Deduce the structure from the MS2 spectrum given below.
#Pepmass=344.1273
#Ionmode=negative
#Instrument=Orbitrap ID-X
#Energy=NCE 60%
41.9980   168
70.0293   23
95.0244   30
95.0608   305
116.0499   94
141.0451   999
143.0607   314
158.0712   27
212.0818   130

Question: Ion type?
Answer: [M+Cl]-
Question: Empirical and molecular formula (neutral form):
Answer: C17H19N5O
Question: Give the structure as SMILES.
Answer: Cc1cc(C)n(CCC(=O)NN=Cc2c[nH]c3ccccc23)n1
